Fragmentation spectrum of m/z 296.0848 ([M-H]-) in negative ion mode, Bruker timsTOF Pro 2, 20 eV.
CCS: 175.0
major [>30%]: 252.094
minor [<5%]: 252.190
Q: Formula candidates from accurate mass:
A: C7H14F2N7O2P (+2.1 ppm), C16H12FN3O2 (+2.4 ppm), C8H19N5O3S2 (-2.9 ppm), C10H17ClFN3O4 (+9.8 ppm); 36 CHNOPSFCl formulas within 10 ppm
Q: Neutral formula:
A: C16H12FN3O2
Q: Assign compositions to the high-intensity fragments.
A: 252.094 C15H11FN3-
Q: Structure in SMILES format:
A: Cn1nccc1C=Cc1cc(C(=O)O)c2ccc(F)cc2n1
